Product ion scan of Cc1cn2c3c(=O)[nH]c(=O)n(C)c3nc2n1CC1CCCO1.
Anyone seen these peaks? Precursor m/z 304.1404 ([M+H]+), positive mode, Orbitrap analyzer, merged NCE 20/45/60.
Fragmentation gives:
+++ (30-100%): 304.1403 [C14H18N5O3+]. ++ (5-30%): 220.0829 [C9H10N5O2+] 43.0177 [C2H3O+] 261.1345 149.0818 85.0645 [C5H9O+] 67.0539 [C5H7+]. + (0-5%): 233.1396 177.0769 149.0592 57.0696 [C4H9+] 55.0539 [C4H7+] 202.0721 [C9H8N5O+].
